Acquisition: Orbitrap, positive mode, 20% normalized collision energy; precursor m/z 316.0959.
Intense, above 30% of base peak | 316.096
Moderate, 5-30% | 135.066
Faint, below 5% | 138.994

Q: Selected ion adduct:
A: [M+H]+
Q: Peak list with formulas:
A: 135.066 C6H7N4+
Q: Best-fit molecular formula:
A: C15H14ClN5O
Q: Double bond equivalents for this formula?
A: 11
Q: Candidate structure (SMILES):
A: O=C(NCCCc1cnc2ncnn2c1)c1cccc(Cl)c1
